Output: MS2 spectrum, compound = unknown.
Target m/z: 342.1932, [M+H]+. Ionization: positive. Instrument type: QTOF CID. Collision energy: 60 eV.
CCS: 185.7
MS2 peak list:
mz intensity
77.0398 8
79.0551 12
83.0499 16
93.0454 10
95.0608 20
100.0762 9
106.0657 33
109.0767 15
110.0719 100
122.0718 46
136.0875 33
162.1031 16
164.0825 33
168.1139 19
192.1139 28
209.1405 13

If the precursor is [M+H]+, then M = 342.1932 - 1.0073 = 341.1859 Da.
Filtering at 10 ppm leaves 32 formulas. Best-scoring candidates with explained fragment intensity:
C15H24FN5O3 -1.2 ppm, 100%
C18H23N5O2 +2.2 ppm, 100%
C16H28N3O3P -2.7 ppm, 100%
C17H28ClN3O2 -3.2 ppm, 100%
C15H27N5O2S -7.7 ppm, 100%
Parsimony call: C18H23N5O2 (+2.2 ppm, RDBE 10) beats C15H24FN5O3, which covers the fragments equally but needs more heteroatom kinds.
Interpretation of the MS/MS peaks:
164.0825 C8H10N3O+, loss of C10H14N2O
136.0875 C7H10N3+, loss of C11H14N2O2
122.0718 C6H8N3+, loss of C12H16N2O2
110.0719 C5H8N3+, loss of C13H16N2O2
106.0657 C7H8N+, loss of C11H16N4O2
The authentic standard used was 3-cyclopropyl-N-[(3S,4S)-3-[(2-methylpyrimidin-4-yl)amino]oxan-4-yl]-1H-pyrrole-2-carboxamide, C18H23N5O2, SMILES Cc1nccc(NC2COCCC2NC(=O)c2[nH]ccc2C2CC2)n1.
